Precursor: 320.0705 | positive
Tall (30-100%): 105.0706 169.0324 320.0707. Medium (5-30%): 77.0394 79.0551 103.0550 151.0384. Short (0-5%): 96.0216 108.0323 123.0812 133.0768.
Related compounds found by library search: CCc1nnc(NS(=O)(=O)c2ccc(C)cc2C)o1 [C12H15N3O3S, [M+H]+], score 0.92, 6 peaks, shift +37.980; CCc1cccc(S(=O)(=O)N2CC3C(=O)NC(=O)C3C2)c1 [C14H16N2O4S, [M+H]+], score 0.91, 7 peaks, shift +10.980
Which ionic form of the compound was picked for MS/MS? [M+H]+
Formula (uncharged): C14H13N3O4S
Unsaturation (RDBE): 10
SMILES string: N(c1nnc(-c2ccco2)o1)S(=O)(=O)c1cccc(CC)c1
Substance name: 3-ethyl-N-[5-(furan-2-yl)-1,3,4-oxadiazol-2-yl]benzene-1-sulfonamide
Instrument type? Bruker timsTOF Pro 2
CE: 20/40/60 eV combined
CCS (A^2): 172.6
